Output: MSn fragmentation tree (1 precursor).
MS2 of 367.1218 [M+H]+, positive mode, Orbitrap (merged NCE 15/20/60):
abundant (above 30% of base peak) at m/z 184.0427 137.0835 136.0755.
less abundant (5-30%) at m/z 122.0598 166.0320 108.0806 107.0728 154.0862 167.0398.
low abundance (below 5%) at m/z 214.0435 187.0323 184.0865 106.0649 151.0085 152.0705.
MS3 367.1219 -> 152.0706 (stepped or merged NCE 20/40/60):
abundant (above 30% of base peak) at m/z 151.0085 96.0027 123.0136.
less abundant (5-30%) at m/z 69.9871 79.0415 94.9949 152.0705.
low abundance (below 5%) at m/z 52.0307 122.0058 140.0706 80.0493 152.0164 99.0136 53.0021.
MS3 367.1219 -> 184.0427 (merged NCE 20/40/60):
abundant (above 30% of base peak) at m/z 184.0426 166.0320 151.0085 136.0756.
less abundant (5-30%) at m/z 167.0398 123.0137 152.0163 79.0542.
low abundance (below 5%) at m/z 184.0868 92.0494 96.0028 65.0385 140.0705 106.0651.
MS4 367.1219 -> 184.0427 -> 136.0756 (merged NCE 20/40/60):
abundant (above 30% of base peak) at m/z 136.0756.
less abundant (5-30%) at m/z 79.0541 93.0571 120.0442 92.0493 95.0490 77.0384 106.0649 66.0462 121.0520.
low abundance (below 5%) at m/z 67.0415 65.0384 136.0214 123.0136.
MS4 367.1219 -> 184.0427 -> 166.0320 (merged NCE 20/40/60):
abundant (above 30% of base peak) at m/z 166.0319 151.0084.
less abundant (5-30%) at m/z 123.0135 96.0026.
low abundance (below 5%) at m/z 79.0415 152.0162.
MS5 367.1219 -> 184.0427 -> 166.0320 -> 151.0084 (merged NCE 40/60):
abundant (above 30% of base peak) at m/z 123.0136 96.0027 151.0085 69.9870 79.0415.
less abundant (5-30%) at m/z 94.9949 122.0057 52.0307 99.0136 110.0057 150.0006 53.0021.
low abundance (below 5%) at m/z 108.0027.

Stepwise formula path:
C19H19N4O2S+ -(C11H9N3)-> C8H10NO2S+ -(OS)-> C8H10NO+
C19H19N4O2S+ -(C11H9N3)-> C8H10NO2S+ -(H2O)-> C8H8NOS+ -(CH3)-> C7H5NOS+
1. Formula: C19H18N4O2S
2. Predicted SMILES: COc1ccnc(C[S+]([O-])c2nc3ccc(-n4cccc4)cc3[nH]2)c1C
3. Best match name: (4-methoxy-3-methylpyridin-2-yl)methyl-oxido-(5-pyrrol-1-yl-1H-benzimidazol-2-yl)sulfanium
